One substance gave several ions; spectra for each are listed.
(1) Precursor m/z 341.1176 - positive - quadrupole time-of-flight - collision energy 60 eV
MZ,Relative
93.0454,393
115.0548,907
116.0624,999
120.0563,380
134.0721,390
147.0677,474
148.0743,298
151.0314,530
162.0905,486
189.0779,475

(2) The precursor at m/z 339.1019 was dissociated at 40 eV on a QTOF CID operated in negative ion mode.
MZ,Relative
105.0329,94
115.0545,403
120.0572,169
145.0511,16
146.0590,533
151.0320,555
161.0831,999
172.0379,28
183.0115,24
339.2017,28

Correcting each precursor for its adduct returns 340.1103 from 341.1176 as [M+H]+; 340.1092 from 339.1019 as [M-H]-.
Formula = C18H17ClN4O
Fragments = from the [M+H]+ precursor, 189.0779 C9H9N4O+, 162.0905 C10H12NO+, 151.0314 C9H8Cl+, 116.0624 C9H8+, 115.0548 C9H7+
Name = 4-chloro-N-{1,3-dimethyl-1H-pyrazolo[3,4-b]pyridin-5-yl}-2,3-dihydro-1H-indene-1-carboxamide
Smiles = Cc1nn(C)c2ncc(NC(=O)C3CCc4c(Cl)cccc43)cc12
